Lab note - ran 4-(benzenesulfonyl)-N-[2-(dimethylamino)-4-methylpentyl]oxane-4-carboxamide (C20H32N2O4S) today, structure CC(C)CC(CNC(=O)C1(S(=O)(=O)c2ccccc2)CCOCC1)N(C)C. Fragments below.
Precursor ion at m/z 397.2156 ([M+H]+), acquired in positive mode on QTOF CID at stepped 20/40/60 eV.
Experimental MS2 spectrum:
High [above 30% of base peak]: m/z 397.2172 [C20H33N2O4S+]	114.1285 [C7H16N+]
Mid [5-30%]: m/z 211.1574 [C12H21NO2+]	210.1500 [C12H20NO2+]	352.1588 [C18H26NO4S+]	181.1474 [C11H19NO+]	256.2150 [C14H28N2O2+]
Low [below 5%]: m/z 255.2074 [C14H27N2O2+]	125.0064 [C6H5OS+]	111.0450 [C6H7O2+]	180.1393 [C11H18NO+]
Ion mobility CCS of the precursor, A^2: 194.2
